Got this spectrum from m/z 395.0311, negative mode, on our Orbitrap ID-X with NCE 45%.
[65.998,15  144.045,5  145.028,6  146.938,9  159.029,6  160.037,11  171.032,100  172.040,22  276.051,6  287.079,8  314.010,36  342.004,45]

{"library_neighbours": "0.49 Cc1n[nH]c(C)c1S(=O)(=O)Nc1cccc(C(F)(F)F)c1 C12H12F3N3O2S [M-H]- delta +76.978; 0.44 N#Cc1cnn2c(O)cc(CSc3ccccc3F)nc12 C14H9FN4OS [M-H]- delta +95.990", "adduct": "[M-H]-", "neutral_mass": "396.0392", "candidate_formulas": "C17H11F3N2O4S (-2.0 ppm), C15H5F5N6O2 (-2.6 ppm), C11H11ClF2N6O6 (-3.3 ppm), C13H14ClF5O6 (-3.9 ppm), C14H12F4N2O5S (-4.9 ppm); 119 CHNOPSFCl formulas within 5 ppm", "formula": "C17H11F3N2O4S", "fragments": "342.004 C17H6F2NO3S-; 172.040 C10H6NO2-; 171.032 C10H5NO2-; 160.037 C7H5F3N-; 144.045 C9H6NO-; 65.998 C3NO-", "groups": "aniline nitrogen, sulfonamide, benzene ring, trifluoromethyl", "smiles": "O=S(=O)(Nc1cccc(C(F)(F)F)c1)c1ccc2c(c1)-c1oncc1CO2"}
